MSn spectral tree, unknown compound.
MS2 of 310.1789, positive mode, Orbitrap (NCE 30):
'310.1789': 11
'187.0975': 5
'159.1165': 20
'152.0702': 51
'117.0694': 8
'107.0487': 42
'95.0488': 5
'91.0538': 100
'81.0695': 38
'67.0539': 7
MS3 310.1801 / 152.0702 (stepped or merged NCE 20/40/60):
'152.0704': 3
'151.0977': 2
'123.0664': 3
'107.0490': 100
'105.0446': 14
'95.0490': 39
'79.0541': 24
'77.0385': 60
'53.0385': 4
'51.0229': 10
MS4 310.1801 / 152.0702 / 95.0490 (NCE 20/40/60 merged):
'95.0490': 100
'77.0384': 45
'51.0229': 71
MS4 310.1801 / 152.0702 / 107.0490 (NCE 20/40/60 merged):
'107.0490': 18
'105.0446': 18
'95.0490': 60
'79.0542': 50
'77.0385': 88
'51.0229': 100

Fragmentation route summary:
C20H24NO2+, minus C12H14 gives C8H10NO2+, minus C2H3NO gives C6H7O+
C20H24NO2+, minus C12H14 gives C8H10NO2+, minus CH3NO gives C7H7O+
Q: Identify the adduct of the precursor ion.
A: [M+H]+
Q: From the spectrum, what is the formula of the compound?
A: C20H23NO2
Q: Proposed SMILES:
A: O=C(COc1ccccc1)NCC1(c2ccccc2)CCCC1
